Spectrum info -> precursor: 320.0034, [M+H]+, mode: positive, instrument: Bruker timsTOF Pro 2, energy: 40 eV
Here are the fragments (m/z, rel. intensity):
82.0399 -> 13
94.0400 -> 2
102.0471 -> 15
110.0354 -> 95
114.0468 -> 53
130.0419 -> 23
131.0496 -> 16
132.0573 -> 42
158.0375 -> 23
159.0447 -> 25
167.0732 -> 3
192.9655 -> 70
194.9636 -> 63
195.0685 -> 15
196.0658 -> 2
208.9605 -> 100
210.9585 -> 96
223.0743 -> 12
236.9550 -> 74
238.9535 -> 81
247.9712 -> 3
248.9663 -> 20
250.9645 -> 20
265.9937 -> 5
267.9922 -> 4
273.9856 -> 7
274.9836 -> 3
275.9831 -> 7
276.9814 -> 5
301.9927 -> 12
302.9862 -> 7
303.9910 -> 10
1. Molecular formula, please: C13H10BrN3O2
2. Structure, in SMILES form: O=C(Nc1cc[nH]n1)C1=Cc2cc(Br)ccc2OC1
